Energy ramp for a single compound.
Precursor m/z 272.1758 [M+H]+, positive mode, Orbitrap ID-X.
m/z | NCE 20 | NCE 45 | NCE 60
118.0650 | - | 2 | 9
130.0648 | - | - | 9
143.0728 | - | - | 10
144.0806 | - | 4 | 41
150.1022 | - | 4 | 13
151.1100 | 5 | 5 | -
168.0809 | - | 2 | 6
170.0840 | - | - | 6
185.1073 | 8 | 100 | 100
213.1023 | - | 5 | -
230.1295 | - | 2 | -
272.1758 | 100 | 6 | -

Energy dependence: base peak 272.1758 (C16H22N3O+) at low CE -> 185.1073 (C12H13N2+) at high CE.
What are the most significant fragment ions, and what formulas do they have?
185.1073 C12H13N2+, 150.1022 C8H12N3+
Empirical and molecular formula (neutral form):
C16H21N3O
Give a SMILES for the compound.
Cc1nn(-c2ccccc2)c(C)c1CC(=O)NC(C)C
